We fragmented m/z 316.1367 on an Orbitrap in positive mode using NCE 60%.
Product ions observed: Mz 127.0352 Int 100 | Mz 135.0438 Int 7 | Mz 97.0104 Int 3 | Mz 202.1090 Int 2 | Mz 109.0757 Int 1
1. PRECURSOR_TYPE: [M+H]+
2. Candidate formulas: C12H20F3NO5 (+0.2 ppm), C16H15F2N5 (-0.4 ppm), C11H21N7S2 (-1.8 ppm); 19 CHNOPSFCl formulas within 5 ppm
3. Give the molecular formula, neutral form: C16H15F2N5
4. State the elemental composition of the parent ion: C16H16F2N5+
5. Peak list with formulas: 127.0352 C7H5F2+
6. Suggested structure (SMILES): N(Cc1ccc(F)cc1F)c1nccc(-n2nc(C)cc2C)n1
